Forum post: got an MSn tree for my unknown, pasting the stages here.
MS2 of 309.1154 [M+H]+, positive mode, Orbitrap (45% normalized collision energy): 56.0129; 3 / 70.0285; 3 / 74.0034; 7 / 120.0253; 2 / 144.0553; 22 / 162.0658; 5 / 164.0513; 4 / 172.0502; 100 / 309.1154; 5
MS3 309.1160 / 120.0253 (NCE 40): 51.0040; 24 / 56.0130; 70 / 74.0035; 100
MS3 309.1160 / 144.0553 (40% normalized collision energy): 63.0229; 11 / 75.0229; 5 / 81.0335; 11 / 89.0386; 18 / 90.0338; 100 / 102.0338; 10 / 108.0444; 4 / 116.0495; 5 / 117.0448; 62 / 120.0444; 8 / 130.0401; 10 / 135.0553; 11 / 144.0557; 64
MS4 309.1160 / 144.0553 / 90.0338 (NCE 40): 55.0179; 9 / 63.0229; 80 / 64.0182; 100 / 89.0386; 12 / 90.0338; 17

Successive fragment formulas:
C14H15F2N4O2+, minus C10H11N3O gives C4H4F2NO+
C14H15F2N4O2+, minus C6H9F2NO2 gives C8H6N3+, minus C2H2N2 gives C6H4N+
1. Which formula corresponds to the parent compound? C14H14F2N4O2
2. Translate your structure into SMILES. O=C(c1ccc(-c2ncn[nH]2)cc1)N1CCOC(C(F)F)C1
